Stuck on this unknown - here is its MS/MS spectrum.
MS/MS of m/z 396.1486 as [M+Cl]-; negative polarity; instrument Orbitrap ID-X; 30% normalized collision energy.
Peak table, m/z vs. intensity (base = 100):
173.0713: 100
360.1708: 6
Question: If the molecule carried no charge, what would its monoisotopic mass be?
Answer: 361.1790
Question: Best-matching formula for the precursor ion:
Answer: C22H23ClN3O2-
Question: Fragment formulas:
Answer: 360.1708 C22H22N3O2-, 173.0713 C10H9N2O-
Question: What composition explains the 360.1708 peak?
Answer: C22H22N3O2-
Question: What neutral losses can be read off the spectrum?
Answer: ClH (hydrogen chloride) to 360.1708
Question: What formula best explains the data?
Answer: C22H23N3O2
Question: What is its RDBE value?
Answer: 13
Question: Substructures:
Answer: urea, benzene ring, pyridine
Question: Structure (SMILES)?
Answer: Cn1c(=O)ccc2ccc(NC(=O)NC3(C)CCCc4ccccc43)cc21
